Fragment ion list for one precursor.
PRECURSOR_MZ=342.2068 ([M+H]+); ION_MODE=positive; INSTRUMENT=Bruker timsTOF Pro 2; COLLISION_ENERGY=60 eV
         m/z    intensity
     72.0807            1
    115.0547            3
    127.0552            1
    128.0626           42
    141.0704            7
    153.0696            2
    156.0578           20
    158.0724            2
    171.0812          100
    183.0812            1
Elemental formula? C21H27NO3. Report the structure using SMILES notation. COc1ccc2cccc(CC(=O)N(C(C)C)C3CCOCC3)c2c1.
